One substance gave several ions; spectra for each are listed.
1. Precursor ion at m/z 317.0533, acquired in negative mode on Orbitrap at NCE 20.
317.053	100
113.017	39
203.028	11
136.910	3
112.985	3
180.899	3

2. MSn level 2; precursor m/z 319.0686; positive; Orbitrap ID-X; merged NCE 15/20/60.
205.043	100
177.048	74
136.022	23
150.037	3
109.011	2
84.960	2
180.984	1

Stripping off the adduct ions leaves 318.0606 from 317.0533 as [M-H]-; 318.0613 from 319.0686 as [M+H]+.
- Elemental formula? C14H14N4OS2
- Which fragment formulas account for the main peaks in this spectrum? from the [M+H]+ precursor, 205.043 C10H9N2OS+; 177.048 C9H9N2S+; 136.022 C7H6NS+
- Molecular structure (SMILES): Cc1csc(NC(=O)CN(C)c2nc3ccccc3s2)n1
